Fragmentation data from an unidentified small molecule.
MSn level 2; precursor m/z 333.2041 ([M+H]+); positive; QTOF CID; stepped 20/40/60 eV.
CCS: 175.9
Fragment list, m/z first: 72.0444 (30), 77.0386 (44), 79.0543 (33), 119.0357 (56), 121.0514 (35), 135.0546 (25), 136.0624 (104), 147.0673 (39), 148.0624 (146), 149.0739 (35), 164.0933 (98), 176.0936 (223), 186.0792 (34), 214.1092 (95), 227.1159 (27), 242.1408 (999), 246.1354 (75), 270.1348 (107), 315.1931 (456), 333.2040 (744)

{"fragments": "315.1931 C16H23N6O+; 270.1348 C14H16N5O+; 242.1408 C13H16N5+; 176.0936 C8H10N5+; 148.0624 C6H6N5+", "neutral_losses": "H2O (water) to 315.1931", "diagnostic_ions": "136.0624 = protonated adenine", "formula": "C16H24N6O2", "smiles": "CCn1cnc2c(N3CCCC(O)(CC(=O)N(C)C)C3)ncnc21"}
